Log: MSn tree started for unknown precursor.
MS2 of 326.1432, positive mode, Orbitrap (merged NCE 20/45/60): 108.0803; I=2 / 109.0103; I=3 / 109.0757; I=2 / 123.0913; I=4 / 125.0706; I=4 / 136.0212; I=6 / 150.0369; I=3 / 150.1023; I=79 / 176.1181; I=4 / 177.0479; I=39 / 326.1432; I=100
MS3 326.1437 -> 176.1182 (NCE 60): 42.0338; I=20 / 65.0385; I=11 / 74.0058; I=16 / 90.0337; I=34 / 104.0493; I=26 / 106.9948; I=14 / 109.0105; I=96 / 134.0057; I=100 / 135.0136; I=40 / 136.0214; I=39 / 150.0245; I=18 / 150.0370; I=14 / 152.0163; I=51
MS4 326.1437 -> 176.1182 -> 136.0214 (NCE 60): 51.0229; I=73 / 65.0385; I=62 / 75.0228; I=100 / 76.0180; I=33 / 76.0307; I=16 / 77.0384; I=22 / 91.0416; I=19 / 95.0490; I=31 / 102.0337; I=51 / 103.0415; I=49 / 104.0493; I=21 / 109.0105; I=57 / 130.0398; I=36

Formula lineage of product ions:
C17H20N5S+ -(C7H6N2S)-> C10H14N3+
ADDUCT: [M+H]+
FORMULA: C17H19N5S
SMILES: Cc1cc(C)nc(N2CCN(c3nsc4ccccc34)CC2)n1
